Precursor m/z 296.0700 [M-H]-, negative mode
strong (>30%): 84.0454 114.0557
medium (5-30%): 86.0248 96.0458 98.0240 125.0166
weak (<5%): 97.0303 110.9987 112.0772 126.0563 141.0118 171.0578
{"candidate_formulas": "C14H16ClNO4 (+1.7 ppm), C16H7N7 (+3.3 ppm), C8H8F5N7 (+3.8 ppm), C10H14F3N3O2S (+4.7 ppm), C12H13ClFN5O (-6.7 ppm); 47 CHNOPSFCl formulas within 10 ppm", "formula": "C14H16ClNO4", "precursor_ion": "C14H15ClNO4-", "groups": "carboxylic acid, amide, benzene ring, aryl chloride", "smiles": "O=C(COCc1ccccc1Cl)NC1(C(=O)O)CCC1", "instrument": "Bruker timsTOF Pro 2", "collision_energy": "40 eV", "ccs": "237.8"}
